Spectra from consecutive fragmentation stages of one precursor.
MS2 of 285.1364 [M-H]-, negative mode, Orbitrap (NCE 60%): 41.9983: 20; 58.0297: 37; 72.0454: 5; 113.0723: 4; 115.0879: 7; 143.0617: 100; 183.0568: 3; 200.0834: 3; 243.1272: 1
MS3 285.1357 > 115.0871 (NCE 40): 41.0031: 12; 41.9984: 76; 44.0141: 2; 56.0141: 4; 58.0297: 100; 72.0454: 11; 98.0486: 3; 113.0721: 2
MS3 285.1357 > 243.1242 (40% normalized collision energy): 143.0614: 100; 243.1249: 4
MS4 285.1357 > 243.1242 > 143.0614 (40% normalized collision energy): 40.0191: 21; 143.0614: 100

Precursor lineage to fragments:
C15H17N4O2- -(C10H6N2O)-> C5H11N2O-
C15H17N4O2- -(C2H2O)-> C13H15N4O- -(C4H8N2O)-> C9H7N2-
Question: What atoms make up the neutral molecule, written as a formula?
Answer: C15H18N4O2
Question: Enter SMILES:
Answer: CC(=O)NCCN(C)C(=O)c1ccccc1-c1ncc[nH]1
